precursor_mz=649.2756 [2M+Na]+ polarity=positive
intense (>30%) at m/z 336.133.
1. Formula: C17H19N3O3
2. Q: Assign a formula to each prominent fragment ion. 336.133 C17H19N3NaO3+
3. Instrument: Bruker timsTOF Pro 2
4. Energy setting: stepped 20/40/60 eV
5. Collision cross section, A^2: 243.2
